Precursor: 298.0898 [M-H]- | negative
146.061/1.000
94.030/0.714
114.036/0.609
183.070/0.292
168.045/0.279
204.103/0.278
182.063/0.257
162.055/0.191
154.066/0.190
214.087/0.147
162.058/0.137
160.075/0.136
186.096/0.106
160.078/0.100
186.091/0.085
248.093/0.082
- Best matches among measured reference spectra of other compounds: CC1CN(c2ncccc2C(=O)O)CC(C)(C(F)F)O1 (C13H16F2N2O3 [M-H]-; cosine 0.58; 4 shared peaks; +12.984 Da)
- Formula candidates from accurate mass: C14H15F2NO4 (+0.5 ppm), C9H13N7O5 (-2.5 ppm), C9H15F6NO3 (+4.9 ppm); 38 CHNOPSFCl formulas within 10 ppm
- Identify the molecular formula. C14H15F2NO4
- What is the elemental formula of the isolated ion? C14H14F2NO4-
- Write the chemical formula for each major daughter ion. 204.103 C12H14NO2-, 162.055 C9H8NO2-, 146.061 C9H8NO-, 114.036 C5H5FNO-, 94.030 C5H4NO-
- Structure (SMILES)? COCc1cc(NC(=O)C2(C)CC2(F)F)cc(C(=O)O)c1
- Give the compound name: 3-(2,2-difluoro-1-methylcyclopropaneamido)-5-(methoxymethyl)benzoic acid
- Instrument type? Bruker timsTOF Pro 2
- Energy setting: 40 eV
- Collision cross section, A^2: 177.3
